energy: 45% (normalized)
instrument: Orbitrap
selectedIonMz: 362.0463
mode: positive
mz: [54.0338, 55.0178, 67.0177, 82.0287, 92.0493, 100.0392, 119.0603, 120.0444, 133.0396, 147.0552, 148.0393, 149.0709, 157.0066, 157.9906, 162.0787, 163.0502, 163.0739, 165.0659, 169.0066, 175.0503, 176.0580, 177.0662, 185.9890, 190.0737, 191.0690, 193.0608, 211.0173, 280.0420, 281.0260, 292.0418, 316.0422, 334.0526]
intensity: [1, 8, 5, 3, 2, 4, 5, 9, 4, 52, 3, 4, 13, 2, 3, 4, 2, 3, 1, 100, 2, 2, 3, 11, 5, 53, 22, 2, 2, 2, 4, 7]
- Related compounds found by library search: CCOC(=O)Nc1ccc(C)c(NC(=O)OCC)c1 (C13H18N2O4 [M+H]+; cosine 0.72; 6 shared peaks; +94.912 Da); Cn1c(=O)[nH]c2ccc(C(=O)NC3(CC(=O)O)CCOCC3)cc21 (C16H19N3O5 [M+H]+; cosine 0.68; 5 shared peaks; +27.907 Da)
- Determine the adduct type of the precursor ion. [M+H]+
- Molecular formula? C12H15N3O6S2
- Number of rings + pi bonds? 7
- What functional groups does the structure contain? imide; sulfone; sulfonamide; pyridine
- Structure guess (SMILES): CS(=O)(=O)CCNS(=O)(=O)c1ccc(N2C(=O)CCC2=O)nc1
